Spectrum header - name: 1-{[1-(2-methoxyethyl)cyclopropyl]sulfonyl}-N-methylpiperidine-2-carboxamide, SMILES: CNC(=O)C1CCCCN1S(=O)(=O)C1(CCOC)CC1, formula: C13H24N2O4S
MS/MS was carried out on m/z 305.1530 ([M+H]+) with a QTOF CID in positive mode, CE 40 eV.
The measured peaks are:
above 30% of base peak at m/z 84.0818.
5-30% at m/z 69.0709, 82.0661, 98.0969, 99.0814, 112.0222, 141.1033, 150.1284, 163.0433, 182.1543.
below 5% at m/z 67.0552, 132.0480.
Ion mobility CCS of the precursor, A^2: 161.7
